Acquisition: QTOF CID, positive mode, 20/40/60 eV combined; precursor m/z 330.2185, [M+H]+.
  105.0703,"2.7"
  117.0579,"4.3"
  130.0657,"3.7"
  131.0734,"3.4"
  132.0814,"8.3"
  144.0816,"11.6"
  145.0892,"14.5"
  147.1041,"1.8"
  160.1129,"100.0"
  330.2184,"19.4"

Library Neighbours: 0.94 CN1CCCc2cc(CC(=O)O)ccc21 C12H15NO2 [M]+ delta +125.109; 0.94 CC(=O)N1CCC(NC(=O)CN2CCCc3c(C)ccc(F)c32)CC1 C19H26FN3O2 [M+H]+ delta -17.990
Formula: C19H27N3O2
Precursor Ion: C19H28N3O2+
Rdbe: 8
Smiles: CC(=O)NC1CCCN(C(=O)CN2CCCc3cc(C)ccc32)C1
